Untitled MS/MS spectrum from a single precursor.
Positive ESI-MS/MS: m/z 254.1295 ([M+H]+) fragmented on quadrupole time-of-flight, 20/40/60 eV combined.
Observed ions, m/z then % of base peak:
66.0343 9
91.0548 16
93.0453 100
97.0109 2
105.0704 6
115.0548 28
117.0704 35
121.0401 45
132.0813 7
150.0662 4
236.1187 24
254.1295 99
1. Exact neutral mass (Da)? 253.1215
2. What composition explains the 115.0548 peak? C9H7+
3. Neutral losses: H2O (water) to 236.1187
4. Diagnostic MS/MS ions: 91.0548 = benzyl/tropylium
5. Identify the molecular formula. C15H15N3O
6. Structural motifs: amide, benzene ring
7. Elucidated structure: Cc1cnc(C(=O)N2CCc3ccccc3C2)cn1
8. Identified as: 2-(5-methylpyrazine-2-carbonyl)-1,2,3,4-tetrahydroisoquinoline
